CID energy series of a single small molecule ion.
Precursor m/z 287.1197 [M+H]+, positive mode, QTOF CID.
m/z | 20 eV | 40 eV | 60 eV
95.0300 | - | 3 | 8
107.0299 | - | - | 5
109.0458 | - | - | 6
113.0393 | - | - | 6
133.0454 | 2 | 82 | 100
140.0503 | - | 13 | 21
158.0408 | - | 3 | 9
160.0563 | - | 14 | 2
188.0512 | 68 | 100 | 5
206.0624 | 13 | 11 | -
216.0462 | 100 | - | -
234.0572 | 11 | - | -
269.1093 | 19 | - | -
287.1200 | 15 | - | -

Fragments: 269.1093 C16H14FN2O+, 234.0572 C15H8NO2+, 216.0462 C12H7FNO2+, 188.0512 C11H7FNO+, 160.0563 C10H7FN+
Formula: C16H15FN2O2
Smiles: CC1CC1NC(=O)c1ccc(Oc2cccc(F)c2)cn1
Name: 5-(3-fluorophenoxy)-N-[(1R,2R)-2-methylcyclopropyl]pyridine-2-carboxamide
